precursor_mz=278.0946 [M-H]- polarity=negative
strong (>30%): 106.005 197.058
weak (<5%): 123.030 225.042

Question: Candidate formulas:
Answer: C15H18ClNO2 (-2.6 ppm), C9H18F4NO2P (+2.7 ppm), C16H13N3O2 (+3.9 ppm); 26 CHNOPSFCl formulas within 10 ppm
Question: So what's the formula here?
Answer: C16H13N3O2
Question: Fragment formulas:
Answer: 106.005 C4N3O-
Question: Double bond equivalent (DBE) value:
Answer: 12
Question: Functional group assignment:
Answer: nitrile; benzene ring; furan
Question: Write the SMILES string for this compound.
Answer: N#Cc1nc(Cc2ccccc2)oc1NCc1ccco1
Question: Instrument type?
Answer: Bruker timsTOF Pro 2
Question: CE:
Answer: stepped 20/40/60 eV
Question: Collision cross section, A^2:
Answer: 279.3
